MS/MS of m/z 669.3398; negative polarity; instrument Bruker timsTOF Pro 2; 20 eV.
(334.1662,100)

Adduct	[2M-H]-
Formula	C18H25NO5
